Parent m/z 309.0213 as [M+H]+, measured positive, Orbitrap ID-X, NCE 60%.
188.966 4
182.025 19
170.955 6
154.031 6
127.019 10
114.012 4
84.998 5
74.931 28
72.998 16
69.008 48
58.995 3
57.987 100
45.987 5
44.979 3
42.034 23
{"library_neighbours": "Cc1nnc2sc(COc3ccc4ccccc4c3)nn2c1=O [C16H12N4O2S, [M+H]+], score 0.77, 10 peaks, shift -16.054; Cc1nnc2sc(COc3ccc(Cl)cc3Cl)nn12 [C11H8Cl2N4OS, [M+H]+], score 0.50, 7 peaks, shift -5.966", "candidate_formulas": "C12H6ClF5N2 (+0.2 ppm), C9H9F5O4S (-0.5 ppm), C8H12Cl2F2N2O4 (-0.6 ppm), C12H9ClN4O2S (+1.8 ppm), C10H10F6S2 (+3.9 ppm); 45 CHNOPSFCl formulas within 5 ppm", "formula": "C12H9ClN4O2S", "smiles": "Cc1nnc2sc(COc3ccccc3Cl)nn2c1=O"}
